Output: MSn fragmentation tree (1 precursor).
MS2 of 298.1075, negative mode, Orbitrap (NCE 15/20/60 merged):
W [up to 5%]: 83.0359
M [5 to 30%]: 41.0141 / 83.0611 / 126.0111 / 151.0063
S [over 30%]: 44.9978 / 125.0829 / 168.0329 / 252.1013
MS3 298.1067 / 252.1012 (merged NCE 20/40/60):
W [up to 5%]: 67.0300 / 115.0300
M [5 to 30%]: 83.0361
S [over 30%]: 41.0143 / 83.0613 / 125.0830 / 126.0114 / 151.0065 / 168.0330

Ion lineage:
C12H17ClN5O2-, minus CH2O2 gives C11H15ClN5-
1. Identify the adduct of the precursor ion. [M+HCOO]-
2. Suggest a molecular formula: C11H16ClN5
3. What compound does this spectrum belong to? chlorguanide
4. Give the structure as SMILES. CC(C)N=C(N)N=C(N)Nc1ccc(Cl)cc1
